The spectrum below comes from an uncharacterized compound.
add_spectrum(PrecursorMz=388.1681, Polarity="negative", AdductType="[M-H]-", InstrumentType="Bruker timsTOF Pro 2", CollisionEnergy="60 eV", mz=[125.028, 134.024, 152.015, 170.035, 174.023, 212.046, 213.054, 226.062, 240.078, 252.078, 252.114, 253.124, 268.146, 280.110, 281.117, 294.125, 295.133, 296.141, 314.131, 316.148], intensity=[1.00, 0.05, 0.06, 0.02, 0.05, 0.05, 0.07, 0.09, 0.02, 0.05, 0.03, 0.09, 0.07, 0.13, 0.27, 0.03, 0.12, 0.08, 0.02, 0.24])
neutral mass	389.1751
formula	C20H24FN3O4
rdbe	10
groups	carboxylic acid, amide, benzene ring, pyrazole, aryl fluoride
smiles	CC(Oc1ccc(NC(=O)c2cn(C)nc2C2CCCCC2)cc1F)C(=O)O
